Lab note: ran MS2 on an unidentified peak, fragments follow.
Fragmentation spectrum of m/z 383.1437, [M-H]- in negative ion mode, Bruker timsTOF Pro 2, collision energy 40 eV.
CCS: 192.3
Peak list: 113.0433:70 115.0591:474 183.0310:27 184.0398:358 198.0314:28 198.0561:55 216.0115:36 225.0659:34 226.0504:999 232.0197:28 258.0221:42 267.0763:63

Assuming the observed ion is [M-H]-, M is 383.1437 + 1.0073 = 384.1510 Da.
We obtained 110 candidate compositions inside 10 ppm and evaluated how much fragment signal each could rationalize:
C21H24N2O3S +0.6 ppm, 100%
C19H26F2N2S2 +1.1 ppm, 95%
C16H25ClN6OS +2.8 ppm, 99%
C15H25N6O2PS +3.2 ppm, 100%
Result: C21H24N2O3S (+0.6 ppm, RDBE 11). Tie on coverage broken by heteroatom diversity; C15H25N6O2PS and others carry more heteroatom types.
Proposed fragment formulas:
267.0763 C15H11N2O3-, loss of C6H12S
226.0504 C13H8NO3-, loss of C8H15NS
225.0659 C13H9N2O2-, loss of C8H14OS
216.0115 C11H6NO2S-, loss of C10H17NO
115.0591 C6H11S-, loss of C15H12N2O3
113.0433 C6H9S-, loss of C15H14N2O3
Answer: C21H24N2O3S, Cc1noc(C)c1NC(=O)c1oc2ccccc2c1CSC1CCCCC1
